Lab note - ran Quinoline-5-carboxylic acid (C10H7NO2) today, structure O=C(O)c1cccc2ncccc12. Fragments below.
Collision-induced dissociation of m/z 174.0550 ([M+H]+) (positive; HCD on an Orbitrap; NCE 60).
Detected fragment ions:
strong (>30%): 95.049 103.054 130.065 [C9H8N+]
medium (5-30%): 77.038 [C6H5+] 102.046 128.049 [C9H6N+] 129.057 [C9H7N+] 146.060 [C9H8NO+] 174.055 [C10H8NO2+]
weak (<5%): 53.038 91.054
